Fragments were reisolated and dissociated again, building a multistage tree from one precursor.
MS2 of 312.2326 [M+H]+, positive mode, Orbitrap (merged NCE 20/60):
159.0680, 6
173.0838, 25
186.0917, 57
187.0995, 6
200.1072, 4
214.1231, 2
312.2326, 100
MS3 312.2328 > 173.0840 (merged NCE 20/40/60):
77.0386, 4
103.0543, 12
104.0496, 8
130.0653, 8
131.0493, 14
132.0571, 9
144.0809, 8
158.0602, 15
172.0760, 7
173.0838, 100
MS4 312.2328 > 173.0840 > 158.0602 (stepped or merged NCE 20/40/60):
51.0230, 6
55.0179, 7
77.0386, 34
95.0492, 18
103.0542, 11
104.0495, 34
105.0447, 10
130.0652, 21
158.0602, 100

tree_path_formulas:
C21H30NO+ -(C10H19)-> C11H11NO+ -(CH3)-> C10H8NO+
Based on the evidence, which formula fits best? C21H29NO. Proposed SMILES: CCCCC=CCCCCCc1cc(=O)c2ccccc2n1C. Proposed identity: (Z)-1-Methyl-2-(undec-6-enyl)quinolin-4(1H)-one.
